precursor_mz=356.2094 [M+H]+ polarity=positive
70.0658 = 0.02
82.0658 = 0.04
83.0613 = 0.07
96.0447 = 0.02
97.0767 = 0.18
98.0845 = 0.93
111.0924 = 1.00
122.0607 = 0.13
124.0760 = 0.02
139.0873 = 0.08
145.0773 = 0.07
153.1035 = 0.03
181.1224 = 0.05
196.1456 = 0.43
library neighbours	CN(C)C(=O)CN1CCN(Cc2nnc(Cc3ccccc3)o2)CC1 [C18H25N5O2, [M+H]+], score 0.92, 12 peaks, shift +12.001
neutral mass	355.2008
formula	C19H25N5O2
smiles	Cc1ccc(-c2noc(CN3CCN(CC(=O)NC4CC4)CC3)n2)cc1
instrument	Bruker timsTOF Pro 2
collision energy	40 eV
ccs	196.3
